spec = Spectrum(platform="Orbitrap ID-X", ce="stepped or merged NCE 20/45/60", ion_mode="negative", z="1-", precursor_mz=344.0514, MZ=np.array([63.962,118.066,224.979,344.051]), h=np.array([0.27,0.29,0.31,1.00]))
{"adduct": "[M-H]-", "neutral_mass": "345.0590", "formula": "C18H16ClNO2S", "fragments": "224.979 C10H6ClO2S-, 118.066 C8H8N-, 63.962 O2S-", "groups": "sulfonamide; benzene ring; aryl chloride", "smiles": "CC(NS(=O)(=O)c1ccc(Cl)c2ccccc12)c1ccccc1"}
